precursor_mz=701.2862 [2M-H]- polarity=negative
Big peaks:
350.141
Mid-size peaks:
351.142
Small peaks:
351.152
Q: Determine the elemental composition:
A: C21H21NO4
Q: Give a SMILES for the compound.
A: O=C(NC1(c2ccc3c(c2)OCO3)CC1)C1CCCc2c(O)cccc21
Q: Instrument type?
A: Bruker timsTOF Pro 2
Q: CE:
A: 40 eV
Q: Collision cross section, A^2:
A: 261.0
